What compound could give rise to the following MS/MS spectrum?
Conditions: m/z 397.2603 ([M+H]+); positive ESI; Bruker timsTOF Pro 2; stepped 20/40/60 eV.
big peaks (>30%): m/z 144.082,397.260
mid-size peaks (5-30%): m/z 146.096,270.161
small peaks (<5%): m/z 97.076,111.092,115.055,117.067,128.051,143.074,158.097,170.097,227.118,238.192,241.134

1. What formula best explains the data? C23H32N4O2
2. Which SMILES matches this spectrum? Cc1cc2ccccc2n1CC(=O)N1CCN(CC(=O)N2CCCCCC2)CC1
3. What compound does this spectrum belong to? 1-{4-[2-(azepan-1-yl)-2-oxoethyl]piperazin-1-yl}-2-(2-methyl-1H-indol-1-yl)ethan-1-one
